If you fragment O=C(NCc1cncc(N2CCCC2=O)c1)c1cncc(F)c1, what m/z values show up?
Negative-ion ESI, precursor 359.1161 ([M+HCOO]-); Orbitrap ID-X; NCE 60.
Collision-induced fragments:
41.9979,7 (CNO-)
44.9976,14
50.0029,5 (C3N-)
76.0184,10
96.0246,100
161.0707,12
216.0762,4
